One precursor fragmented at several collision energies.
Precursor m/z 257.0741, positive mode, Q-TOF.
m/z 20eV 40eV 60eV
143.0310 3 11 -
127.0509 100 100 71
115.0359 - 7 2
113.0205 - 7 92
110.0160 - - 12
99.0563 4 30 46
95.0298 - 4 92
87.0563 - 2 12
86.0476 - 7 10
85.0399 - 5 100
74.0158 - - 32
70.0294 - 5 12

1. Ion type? [M+H]+
2. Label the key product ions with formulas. 143.0310 C7H5F2O+, 113.0205 C6H3F2+, 110.0160 C6H3FO+, 99.0563 C4H7N2O+, 87.0563 C3H7N2O+, 86.0476 C3H6N2O+, 85.0399 C3H5N2O+, 70.0294 C3H4NO+
3. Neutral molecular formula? C11H10F2N2O3
4. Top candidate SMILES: O=C(COc1ccc(F)cc1F)N1CCNC1=O
